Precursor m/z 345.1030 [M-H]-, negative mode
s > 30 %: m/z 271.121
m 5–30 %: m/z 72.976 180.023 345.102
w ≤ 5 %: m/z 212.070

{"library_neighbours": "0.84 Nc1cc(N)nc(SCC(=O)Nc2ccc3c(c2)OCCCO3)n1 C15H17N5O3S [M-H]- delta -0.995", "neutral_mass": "346.1100", "formula": "C16H18N4O3S", "smiles": "N(C(=O)CSc1nc(C)cc(N)n1)c1ccc2c(c1)OCCCO2", "name": "2-[(4-amino-6-methylpyrimidin-2-yl)sulfanyl]-N-(3,4-dihydro-2H-1,5-benzodioxepin-7-yl)acetamide", "instrument": "Bruker timsTOF Pro 2", "collision_energy": "20 eV", "ccs": "186.1"}
